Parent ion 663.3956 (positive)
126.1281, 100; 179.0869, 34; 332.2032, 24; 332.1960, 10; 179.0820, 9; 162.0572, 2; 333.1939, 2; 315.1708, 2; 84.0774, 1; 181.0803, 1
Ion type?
[2M+H]+
Suggest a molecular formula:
C15H29N3O3S
Which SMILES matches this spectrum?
CS(=O)(=O)N1CCC(CNC(=O)C(N)CC2CCCCC2)C1
Instrument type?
Bruker timsTOF Pro 2
Collision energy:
60 eV
Collision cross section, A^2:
253.5
